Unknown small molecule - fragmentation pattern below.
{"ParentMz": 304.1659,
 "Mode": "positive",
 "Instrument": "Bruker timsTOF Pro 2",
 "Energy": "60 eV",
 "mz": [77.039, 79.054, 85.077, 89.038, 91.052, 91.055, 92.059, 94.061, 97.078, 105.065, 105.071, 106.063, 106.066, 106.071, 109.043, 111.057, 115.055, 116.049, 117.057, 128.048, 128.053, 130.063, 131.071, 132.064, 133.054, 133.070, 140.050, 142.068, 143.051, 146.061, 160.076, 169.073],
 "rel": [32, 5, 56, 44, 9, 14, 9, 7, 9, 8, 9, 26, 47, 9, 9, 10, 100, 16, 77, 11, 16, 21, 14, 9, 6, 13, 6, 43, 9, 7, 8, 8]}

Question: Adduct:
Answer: [M+H]+
Question: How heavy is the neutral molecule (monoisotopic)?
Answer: 303.1583
Question: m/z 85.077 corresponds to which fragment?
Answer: C4H9N2+
Question: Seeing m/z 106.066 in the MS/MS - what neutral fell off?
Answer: C9H14N2O3
Question: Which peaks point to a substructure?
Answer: 91.055 = benzyl/tropylium, 77.039 = phenyl
Question: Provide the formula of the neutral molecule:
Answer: C16H21N3O3
Question: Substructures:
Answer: amide; methoxy; benzene ring
Question: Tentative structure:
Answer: CCCc1noc(CCC(=O)Nc2cccc(COC)c2)n1
